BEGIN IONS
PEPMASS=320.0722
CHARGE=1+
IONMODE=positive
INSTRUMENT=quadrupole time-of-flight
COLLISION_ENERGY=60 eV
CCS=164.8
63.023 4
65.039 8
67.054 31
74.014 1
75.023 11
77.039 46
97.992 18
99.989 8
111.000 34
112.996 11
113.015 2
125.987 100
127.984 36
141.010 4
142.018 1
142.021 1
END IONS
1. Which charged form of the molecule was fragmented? [M+H]+
2. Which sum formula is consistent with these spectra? C13H18ClNO4S
3. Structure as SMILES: COCC1CCC1NS(=O)(=O)c1cc(OC)ccc1Cl
4. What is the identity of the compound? 2-chloro-5-methoxy-N-[(1R,2S)-2-(methoxymethyl)cyclobutyl]benzene-1-sulfonamide
